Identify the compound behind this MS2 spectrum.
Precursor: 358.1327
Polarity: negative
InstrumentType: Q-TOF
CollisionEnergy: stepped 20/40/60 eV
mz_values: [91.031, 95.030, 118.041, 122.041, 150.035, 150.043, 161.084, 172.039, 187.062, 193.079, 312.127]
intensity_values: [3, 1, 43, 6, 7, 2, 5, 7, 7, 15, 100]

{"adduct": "[M+HCOO]-", "neutral_mass": "313.1339", "precursor_ion": "C17H17FN5O3-", "fragments": "312.127 C16H15FN5O-, 193.079 C10H10FN2O-, 187.062 C9H7N4O-, 122.041 C7H5FN-, 118.041 C6H4N3-", "neutral_losses": "CH2O2 (formic acid from the adduct) to 312.127", "formula": "C16H16FN5O", "rdbe": "11", "groups": "urea; benzene ring; pyridine; aryl fluoride", "smiles": "CC(NC(=O)NCc1ccc(F)cc1)c1nnc2ccccn12"}
